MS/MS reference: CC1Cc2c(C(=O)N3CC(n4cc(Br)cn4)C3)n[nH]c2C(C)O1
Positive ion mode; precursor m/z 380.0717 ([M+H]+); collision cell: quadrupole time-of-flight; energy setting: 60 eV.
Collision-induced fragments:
mz,intensity,formula
135.0564,100,C7H7N2O+
179.0825,28,C9H11N2O2+
146.9558,6,C3H4BrN2+
77.0397,5,
202.9820,4,
158.9554,4,C4H4BrN2+
67.0185,3,C4H3O+
